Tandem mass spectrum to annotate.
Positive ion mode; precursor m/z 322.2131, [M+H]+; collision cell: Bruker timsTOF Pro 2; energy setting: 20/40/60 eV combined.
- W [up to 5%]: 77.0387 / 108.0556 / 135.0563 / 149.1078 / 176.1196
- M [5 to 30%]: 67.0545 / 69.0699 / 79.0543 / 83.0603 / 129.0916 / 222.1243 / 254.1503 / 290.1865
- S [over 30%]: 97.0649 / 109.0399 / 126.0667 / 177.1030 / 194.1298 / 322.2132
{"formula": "C17H27N3O3", "smiles": "COCC1(NC(=O)c2cc(C)n(C(C)C3CC3)n2)CCOCC1"}
